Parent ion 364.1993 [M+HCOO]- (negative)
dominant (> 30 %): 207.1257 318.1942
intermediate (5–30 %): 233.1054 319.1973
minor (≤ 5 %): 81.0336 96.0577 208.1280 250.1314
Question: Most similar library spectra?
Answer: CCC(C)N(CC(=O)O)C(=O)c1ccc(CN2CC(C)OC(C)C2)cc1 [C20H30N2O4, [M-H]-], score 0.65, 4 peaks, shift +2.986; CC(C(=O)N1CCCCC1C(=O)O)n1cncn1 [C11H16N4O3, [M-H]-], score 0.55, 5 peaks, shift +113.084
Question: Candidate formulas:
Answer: C16H25N5O2 (+0.9 ppm), C15H30ClN3O2 (-4.9 ppm), C14H24F3N5 (+8.5 ppm), C13H29N5O2S (-9.7 ppm); 11 CHNOPSFCl formulas within 10 ppm
Question: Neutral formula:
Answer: C16H25N5O2
Question: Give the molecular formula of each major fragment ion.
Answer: 318.1942 C16H24N5O2-; 233.1054 C11H13N4O2-; 207.1257 C10H15N4O-
Question: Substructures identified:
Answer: amide; urea; pyrazole; prenyl
Question: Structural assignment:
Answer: C1CCC(NC(=O)Cn2cc(NC(=O)NCC=C(C)C)cn2)C1
Question: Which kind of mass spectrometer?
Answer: Bruker timsTOF Pro 2
Question: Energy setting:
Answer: stepped 20/40/60 eV
Question: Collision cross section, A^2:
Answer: 195.8
